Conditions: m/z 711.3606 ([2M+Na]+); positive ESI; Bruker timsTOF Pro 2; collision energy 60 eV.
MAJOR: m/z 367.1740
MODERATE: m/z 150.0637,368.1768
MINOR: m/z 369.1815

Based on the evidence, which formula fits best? C18H24N4O3
double_bond_equivalents: 9
Substructure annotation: urea; benzene ring
Tentative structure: Cc1noc(CCNC(=O)NCc2ccc(OC3CCCC3)cc2)n1
